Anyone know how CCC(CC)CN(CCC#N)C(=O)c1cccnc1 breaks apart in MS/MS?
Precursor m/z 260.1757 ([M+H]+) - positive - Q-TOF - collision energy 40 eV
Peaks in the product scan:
MAJOR: 78.0344 106.0291
MODERATE: 79.0419 80.0500 108.0449 123.0554 135.0558
MINOR: 105.0449 176.0828
Collision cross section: 167.5
